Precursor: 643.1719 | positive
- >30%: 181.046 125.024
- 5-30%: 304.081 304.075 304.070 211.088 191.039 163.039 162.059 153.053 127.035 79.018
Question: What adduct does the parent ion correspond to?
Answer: [2M+H]+
Question: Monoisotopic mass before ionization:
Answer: 321.0813
Question: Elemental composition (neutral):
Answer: C16H13F2NO4
Question: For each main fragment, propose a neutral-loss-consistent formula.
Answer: 181.046 C10H7F2O+; 163.039 C9H7O3+; 125.024 C6H5O3+; 79.018 C5H3O+
Question: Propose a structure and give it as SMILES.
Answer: O=C(O)c1ccc(CNC(=O)C2CC2c2ccc(F)c(F)c2)o1
Question: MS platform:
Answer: Bruker timsTOF Pro 2
Question: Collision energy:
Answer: 60 eV
Question: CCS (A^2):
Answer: 234.6
